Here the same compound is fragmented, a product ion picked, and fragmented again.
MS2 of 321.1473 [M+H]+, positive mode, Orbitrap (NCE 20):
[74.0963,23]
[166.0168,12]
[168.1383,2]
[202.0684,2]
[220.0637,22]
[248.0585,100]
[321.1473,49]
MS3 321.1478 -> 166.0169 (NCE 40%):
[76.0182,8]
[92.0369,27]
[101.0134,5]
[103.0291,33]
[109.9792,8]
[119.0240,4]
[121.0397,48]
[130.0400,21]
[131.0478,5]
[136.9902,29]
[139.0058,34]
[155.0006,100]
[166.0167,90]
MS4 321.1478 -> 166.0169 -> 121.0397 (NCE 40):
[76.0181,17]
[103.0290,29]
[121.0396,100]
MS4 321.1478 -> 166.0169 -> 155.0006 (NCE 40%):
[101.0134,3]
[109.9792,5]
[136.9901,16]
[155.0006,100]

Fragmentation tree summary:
C16H22ClN4O+ -(C9H17NO)-> C7H5ClN3+
Question: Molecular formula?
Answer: C16H21ClN4O
Question: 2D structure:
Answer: CC(C)N(C)C(=O)C1CCN(c2ncc(C#N)cc2Cl)CC1
